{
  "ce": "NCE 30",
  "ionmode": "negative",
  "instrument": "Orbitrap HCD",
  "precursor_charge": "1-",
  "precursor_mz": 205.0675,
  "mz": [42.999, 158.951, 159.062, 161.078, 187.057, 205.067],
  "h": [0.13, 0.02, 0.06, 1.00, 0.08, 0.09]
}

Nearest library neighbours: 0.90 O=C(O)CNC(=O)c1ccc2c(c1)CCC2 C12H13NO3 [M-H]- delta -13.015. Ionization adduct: [M-H]-. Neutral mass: 206.0750. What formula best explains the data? C10H11BO4. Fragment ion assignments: 187.057 C10H8BO3-; 161.078 C9H10BO2-; 42.999 BO2-. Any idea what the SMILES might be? O=C(O)CCc1cccc2c1B(O)OC2.
